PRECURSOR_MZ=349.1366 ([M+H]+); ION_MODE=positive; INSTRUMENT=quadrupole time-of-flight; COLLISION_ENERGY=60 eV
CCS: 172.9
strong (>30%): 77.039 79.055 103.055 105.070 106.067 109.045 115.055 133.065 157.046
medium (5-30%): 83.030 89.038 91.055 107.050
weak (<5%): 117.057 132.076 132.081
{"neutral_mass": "348.1285", "precursor_ion": "C18H19F2N2O3+", "fragments": "133.065 C9H9O+, 105.070 C8H9+, 79.055 C6H7+", "diagnostic_ions": "91.055 = benzyl/tropylium, 77.039 = phenyl", "formula": "C18H18F2N2O3", "rdbe": "10", "groups": "alcohol, urea, benzene ring", "smiles": "O=C(NCc1cccc(OC(F)F)c1)NC1c2ccccc2CC1O"}
